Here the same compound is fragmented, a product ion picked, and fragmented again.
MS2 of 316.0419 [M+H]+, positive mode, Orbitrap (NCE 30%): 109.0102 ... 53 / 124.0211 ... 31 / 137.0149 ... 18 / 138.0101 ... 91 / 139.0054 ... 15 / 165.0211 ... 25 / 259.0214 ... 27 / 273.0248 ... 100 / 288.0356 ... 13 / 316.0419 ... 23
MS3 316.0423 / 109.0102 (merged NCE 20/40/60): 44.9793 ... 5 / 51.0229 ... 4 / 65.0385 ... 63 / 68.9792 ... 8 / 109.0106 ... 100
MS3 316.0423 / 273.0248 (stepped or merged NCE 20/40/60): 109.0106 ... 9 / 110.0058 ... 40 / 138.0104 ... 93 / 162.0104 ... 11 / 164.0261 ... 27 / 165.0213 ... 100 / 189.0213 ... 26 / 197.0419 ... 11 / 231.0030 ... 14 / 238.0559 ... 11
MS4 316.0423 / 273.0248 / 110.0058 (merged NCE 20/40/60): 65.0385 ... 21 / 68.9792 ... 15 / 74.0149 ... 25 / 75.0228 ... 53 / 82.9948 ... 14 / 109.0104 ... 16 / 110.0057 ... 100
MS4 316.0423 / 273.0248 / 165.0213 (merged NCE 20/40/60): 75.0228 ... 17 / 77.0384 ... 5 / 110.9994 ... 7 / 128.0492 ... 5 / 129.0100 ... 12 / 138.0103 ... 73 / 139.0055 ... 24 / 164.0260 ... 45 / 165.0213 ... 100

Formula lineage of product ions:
C14H11ClN5S+, minus C8H6ClN5 gives C6H5S+
C14H11ClN5S+, minus HN3 gives C14H10ClN2S+
Formula	C14H10ClN5S
Smiles	c1cc(C2C=C(c3cccs3)Nc3nnnn32)ccc1Cl
